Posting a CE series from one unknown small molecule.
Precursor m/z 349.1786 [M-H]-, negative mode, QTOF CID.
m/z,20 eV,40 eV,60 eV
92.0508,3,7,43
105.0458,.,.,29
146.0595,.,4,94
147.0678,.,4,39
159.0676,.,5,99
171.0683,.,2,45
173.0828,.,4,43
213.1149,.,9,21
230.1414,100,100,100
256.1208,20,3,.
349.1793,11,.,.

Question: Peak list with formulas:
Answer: 256.1208 C13H14N5O-, 230.1414 C12H16N5-, 213.1149 C12H13N4-, 173.0828 C9H9N4-, 171.0683 C9H7N4-, 159.0676 C8H7N4-, 147.0678 C7H7N4-, 146.0595 C9H8NO-
Question: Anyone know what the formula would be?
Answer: C19H22N6O
Question: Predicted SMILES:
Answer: Cc1nc(N2CCC(NC(=O)Nc3ccccc3)CC2)c2cc[nH]c2n1
